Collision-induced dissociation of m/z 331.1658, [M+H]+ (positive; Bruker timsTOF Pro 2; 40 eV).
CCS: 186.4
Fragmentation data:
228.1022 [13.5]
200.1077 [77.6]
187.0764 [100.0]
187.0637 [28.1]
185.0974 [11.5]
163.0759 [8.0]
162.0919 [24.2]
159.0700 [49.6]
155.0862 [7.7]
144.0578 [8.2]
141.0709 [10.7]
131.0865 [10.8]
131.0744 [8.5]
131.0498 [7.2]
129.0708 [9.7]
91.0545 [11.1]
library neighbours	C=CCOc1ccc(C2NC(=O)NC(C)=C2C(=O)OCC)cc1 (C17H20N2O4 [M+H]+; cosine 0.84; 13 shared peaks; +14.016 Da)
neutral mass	330.1580
candidate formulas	C18H22N2O4 (+1.7 ppm), C11H19F5N6 (-1.9 ppm), C16H24F2N2OS (+2.4 ppm), C8H21ClF2N10 (-6.7 ppm), C15H26N2O4S (-8.5 ppm); 48 CHNOPSFCl formulas within 10 ppm
formula	C18H22N2O4
precursor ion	C18H23N2O4+
fragments	228.1022 C14H14NO2+, 200.1077 C13H14NO+, 187.0637 C11H9NO2+, 162.0919 C10H12NO+, 159.0700 C10H9NO+
smiles	C=CCOc1ccc(C2NC(=O)NC(C)=C2C(=O)OC(C)C)cc1
